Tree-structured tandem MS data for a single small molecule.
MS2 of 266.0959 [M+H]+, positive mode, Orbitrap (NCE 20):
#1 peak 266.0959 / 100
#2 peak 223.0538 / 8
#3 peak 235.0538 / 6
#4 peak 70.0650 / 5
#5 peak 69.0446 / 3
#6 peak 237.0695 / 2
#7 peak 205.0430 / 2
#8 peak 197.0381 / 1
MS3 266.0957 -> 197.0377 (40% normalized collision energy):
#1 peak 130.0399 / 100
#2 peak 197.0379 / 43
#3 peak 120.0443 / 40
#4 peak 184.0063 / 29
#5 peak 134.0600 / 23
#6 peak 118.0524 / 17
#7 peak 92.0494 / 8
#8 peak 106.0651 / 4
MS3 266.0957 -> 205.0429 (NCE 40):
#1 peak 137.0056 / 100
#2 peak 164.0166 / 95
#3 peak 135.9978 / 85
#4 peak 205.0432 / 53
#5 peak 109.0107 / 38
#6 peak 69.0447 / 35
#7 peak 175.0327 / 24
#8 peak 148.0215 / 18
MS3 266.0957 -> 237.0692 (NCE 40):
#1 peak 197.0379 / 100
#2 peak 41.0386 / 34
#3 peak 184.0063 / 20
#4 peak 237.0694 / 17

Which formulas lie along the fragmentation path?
C12H16N3O2S+ -(C4H7N)-> C8H9N2O2S+
C12H16N3O2S+ -(C2H7NO)-> C10H9N2OS+
C12H16N3O2S+ -(CH3N)-> C11H13N2O2S+
- Composition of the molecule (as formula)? C12H15N3O2S
- In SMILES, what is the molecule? c12ccccc1S(=O)(=O)N=C2N(C)C1CCNC1
